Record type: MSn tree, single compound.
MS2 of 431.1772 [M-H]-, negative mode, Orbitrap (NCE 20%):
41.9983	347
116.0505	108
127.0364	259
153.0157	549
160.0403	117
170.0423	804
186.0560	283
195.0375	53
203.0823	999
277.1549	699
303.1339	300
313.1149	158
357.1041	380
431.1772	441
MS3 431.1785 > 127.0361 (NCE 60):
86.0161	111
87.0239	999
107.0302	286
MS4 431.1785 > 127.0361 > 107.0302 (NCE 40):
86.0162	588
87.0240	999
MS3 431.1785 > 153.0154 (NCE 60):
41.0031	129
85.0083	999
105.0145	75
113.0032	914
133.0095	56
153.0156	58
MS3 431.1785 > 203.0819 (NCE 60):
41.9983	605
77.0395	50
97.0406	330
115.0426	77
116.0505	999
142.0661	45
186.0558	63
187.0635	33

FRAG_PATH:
C23H25F2N2O4- -(C16H20N2O4)-> C7H5F2- -(FH)-> C7H4F-
C23H25F2N2O4- -(C15H22N2O3)-> C8H3F2O-
C23H25F2N2O4- -(C12H14F2O2)-> C11H11N2O2-
formula: C23H26F2N2O4
smiles: CC(NC(=O)Cc1cc(F)cc(F)c1)C(=O)NC(C(=O)OC(C)(C)C)c1ccccc1
name: dapt
